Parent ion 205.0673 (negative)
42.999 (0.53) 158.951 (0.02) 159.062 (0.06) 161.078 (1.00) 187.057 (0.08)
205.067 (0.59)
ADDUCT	[M-H]-
NEUTRAL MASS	206.0750
FORMULA	C10H11BO4
SMILES	O=C(O)CCc1cccc2c1B(O)OC2
INSTRUMENT	Orbitrap ID-X
COLLISION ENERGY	NCE 20/30/60 merged
